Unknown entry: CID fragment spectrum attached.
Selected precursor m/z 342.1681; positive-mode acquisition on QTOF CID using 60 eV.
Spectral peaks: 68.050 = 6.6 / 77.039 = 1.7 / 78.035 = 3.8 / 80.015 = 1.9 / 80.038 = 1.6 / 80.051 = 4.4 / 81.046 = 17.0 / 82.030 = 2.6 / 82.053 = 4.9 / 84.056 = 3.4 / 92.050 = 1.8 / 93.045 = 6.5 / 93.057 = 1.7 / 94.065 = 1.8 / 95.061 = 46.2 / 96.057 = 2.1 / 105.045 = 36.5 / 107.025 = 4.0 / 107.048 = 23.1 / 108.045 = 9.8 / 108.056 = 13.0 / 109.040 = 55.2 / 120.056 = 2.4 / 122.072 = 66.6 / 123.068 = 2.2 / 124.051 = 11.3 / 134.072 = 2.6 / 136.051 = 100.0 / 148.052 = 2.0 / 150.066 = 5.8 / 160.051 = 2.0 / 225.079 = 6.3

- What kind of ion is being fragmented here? [M+H]+
- Candidate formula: C16H19N7O2
- Predicted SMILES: COc1ccccc1NC(=O)c1c(C)n[nH]c1NCc1cnnn1C
